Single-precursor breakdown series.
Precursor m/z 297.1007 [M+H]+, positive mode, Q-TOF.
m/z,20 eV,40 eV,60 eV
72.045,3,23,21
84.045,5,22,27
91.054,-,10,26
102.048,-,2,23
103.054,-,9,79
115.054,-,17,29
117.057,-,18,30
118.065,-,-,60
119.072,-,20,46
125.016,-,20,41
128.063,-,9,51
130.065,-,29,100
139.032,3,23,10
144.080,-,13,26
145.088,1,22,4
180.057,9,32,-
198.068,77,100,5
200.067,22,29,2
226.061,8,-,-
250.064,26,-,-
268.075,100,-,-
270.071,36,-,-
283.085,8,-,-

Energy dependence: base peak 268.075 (C13H15ClNO3+) at low CE -> 130.065 (C9H8N+) at high CE.
Provide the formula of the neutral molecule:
C14H17ClN2O3
Which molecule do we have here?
3-[2-(3-chlorophenyl)morpholine-4-carbonyl]azetidin-3-ol
Any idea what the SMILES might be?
O=C(N1CCOC(c2cccc(Cl)c2)C1)C1(O)CNC1
